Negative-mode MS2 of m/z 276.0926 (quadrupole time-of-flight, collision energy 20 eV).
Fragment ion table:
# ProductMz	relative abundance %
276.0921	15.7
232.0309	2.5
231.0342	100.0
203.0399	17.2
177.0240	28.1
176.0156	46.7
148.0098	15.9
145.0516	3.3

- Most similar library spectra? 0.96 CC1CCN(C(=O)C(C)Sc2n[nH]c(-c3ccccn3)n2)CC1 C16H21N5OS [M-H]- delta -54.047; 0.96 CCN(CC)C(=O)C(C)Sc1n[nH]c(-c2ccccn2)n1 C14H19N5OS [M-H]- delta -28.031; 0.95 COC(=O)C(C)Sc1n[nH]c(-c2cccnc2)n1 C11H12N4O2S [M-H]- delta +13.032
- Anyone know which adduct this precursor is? [M-H]-
- Exact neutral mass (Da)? 277.0997
- Elemental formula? C12H15N5OS
- Which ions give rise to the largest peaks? 231.0342 C10H7N4OS-, 203.0399 C9H7N4S-, 177.0240 C7H5N4S-, 145.0516 C7H5N4-
- Groups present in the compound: amide, thioether, pyridine
- Structure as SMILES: CC(Sc1n[nH]c(-c2ccccn2)n1)C(=O)N(C)C
- So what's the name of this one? N,N-dimethyl-2-{[5-(pyridin-2-yl)-1H-1,2,4-triazol-3-yl]sulfanyl}propanamide
